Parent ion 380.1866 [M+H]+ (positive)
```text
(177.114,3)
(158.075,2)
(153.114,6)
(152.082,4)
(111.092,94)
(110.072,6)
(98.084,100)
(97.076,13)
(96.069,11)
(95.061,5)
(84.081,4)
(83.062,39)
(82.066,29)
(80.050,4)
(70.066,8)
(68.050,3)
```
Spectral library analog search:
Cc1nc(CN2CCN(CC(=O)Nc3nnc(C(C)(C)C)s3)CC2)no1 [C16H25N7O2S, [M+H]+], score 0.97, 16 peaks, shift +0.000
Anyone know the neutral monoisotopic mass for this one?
379.1790
Provide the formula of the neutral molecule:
C16H25N7O2S
SMILES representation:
C(CCC)c1nnc(NC(=O)CN2CCN(Cc3noc(C)n3)CC2)s1
MS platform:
Bruker timsTOF Pro 2
Energy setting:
60 eV
CCS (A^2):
201.9
